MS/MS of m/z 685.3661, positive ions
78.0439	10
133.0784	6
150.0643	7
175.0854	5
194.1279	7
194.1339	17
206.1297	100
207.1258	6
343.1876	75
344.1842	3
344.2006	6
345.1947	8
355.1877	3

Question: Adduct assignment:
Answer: [2M+H]+
Question: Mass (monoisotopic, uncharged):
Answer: 342.1804
Question: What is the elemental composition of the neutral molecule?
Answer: C17H22N6O2
Question: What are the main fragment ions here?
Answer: 343.1876 C17H23N6O2+; 207.1258 C10H15N4O+; 206.1297 C11H16N3O+; 194.1279 C10H16N3O+; 175.0854 C10H11N2O+; 150.0643 C7H8N3O+
Question: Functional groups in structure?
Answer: amide, lactam, pyrazole
Question: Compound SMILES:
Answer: Cc1cc(C(=O)NCC2CCC(=O)N(C)C2c2cnn(C)c2)cnn1
Question: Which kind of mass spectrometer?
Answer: Bruker timsTOF Pro 2
Question: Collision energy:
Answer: 40 eV
